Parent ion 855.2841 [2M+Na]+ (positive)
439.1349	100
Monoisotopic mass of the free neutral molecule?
416.1460
What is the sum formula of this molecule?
C21H19F3N4O2
Elemental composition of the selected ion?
C42H38F6N8NaO4+
Instrument:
Bruker timsTOF Pro 2
Energy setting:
20 eV
CCS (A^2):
279.7
